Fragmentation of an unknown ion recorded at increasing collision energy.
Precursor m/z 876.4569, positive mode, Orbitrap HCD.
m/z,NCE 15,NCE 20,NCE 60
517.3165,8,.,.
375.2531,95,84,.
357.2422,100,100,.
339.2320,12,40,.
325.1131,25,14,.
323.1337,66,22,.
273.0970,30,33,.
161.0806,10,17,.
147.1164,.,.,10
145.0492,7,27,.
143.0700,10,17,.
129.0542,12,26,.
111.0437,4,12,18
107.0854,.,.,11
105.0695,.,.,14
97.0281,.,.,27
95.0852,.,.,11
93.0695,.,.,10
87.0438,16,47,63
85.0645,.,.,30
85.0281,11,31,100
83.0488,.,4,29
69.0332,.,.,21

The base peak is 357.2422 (C23H33O3+) when the collision energy is low and 85.0281 (C4H5O2+) when it is high.
1. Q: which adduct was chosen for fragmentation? [M+NH4]+
2. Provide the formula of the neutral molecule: C42H66O18
3. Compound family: Steroid lactones
4. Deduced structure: COC1CC(OC2CCC3(C)C(CCC4C3CCC3(C)C(C5=CC(=O)OC5)C(O)CC43O)C2)OC(C)C1OC1OC(COC2OC(CO)C(O)C(O)C2O)C(O)C(O)C1O
